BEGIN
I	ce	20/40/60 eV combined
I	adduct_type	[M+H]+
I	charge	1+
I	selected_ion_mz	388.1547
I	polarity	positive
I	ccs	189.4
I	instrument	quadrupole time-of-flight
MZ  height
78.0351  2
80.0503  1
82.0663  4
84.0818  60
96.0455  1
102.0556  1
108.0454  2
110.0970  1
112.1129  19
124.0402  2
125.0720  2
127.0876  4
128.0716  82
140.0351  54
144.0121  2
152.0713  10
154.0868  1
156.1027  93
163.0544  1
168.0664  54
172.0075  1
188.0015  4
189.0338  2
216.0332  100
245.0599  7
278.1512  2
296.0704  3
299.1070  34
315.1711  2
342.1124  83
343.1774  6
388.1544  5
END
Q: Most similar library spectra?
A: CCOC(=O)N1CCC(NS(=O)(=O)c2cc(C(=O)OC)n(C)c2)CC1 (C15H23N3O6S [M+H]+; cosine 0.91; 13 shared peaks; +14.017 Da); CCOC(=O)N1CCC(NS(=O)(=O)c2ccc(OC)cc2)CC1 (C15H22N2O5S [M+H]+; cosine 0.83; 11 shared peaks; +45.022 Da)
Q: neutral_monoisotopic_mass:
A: 387.1464
Q: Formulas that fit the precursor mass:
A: C13H26FN3O7S (-0.3 ppm), C14H25ClF3N5S (+0.8 ppm), C15H30ClNO6S (-2.1 ppm), C16H25N3O6S (+2.6 ppm), C14H31ClN3O3PS (-9.8 ppm); 99 CHNOPSFCl formulas within 10 ppm
Q: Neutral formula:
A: C16H25N3O6S
Q: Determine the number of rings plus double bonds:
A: 6
Q: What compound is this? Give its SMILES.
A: CCOC(=O)c1cc(S(=O)(=O)NC2CCN(C(=O)OCC)CC2)cn1C
